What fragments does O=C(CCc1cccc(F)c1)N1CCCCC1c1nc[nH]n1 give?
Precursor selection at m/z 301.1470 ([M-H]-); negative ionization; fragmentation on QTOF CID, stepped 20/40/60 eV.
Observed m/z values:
data <- data.frame(Mz = c(82.041, 134.072, 151.099, 166.067, 301.147),
  intensity = c(2, 7, 100, 3, 82),
  ann = c("C3H4N3-", "C7H8N3-", "C7H11N4-", "C9H9FNO-", "C16H18FN4O-"))
CCS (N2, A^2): 179.8
